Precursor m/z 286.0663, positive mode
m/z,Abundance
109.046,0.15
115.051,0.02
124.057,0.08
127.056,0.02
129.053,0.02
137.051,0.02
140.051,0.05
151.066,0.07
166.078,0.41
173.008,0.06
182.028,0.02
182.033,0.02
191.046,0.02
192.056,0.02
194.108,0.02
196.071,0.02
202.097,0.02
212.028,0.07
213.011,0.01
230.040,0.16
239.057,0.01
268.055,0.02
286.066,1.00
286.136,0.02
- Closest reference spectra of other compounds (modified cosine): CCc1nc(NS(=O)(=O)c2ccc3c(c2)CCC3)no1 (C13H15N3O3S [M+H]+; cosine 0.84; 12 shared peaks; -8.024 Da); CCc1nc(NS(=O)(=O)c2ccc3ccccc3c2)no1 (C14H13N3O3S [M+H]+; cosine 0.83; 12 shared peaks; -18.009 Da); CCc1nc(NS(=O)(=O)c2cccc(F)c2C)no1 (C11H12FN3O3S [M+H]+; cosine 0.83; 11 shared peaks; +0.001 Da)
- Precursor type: [M+H]+
- Formulas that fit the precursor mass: C13H16ClNO2S (0.0 ppm), C11H12FN3O3S (+2.4 ppm), C6H7F4N7O2 (-2.5 ppm), C14H8F5N (+4.7 ppm), C11H15N3O2S2 (-5.4 ppm); 40 CHNOPSFCl formulas within 10 ppm
- Formula: C11H12FN3O3S
- Precursor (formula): C11H13FN3O3S+
- Identify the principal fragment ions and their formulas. 230.040 C8H9FN3O2S+, 173.008 C7H6FO2S+, 109.046 C7H6F+
- Annotation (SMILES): CCc1nc(NS(=O)(=O)c2cc(C)cc(F)c2)no1
- Which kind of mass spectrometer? Bruker timsTOF Pro 2
- Collision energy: 20 eV
